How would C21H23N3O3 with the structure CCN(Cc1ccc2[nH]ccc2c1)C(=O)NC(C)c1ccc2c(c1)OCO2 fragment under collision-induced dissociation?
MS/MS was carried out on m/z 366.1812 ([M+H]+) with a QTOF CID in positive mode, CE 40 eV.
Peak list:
Mz 91.0548 | relInt 14 | annotation C7H7+
Mz 119.0497 | relInt 23 | annotation C8H7O+
Mz 130.0659 | relInt 76 | annotation C9H8N+
Mz 149.0603 | relInt 100 | annotation C9H9O2+
